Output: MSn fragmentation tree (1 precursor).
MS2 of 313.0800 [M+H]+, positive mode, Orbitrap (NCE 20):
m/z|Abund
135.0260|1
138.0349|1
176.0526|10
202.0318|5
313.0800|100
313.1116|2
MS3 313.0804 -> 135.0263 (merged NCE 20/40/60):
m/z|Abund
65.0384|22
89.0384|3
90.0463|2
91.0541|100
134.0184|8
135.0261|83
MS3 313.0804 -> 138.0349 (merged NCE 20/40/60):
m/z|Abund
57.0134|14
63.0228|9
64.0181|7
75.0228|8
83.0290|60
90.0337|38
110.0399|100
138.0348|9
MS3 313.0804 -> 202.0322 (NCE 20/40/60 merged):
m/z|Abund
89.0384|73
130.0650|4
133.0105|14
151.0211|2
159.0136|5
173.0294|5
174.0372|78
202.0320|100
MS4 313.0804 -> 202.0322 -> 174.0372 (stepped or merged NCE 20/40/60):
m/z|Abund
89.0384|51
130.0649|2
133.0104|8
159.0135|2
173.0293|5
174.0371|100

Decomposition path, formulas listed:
C17H14FN2OS+ -(C10H9NS)-> C7H5FNO+
C17H14FN2OS+ -(C6H6FN)-> C11H8NOS+ -(CO)-> C10H8NS+
{"formula": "C17H13FN2OS", "name": "N-(2-fluorophenyl)-4-(2-methyl-1,3-thiazol-4-yl)benzamide", "smiles": "Cc1nc(-c2ccc(C(=O)Nc3ccccc3F)cc2)cs1"}
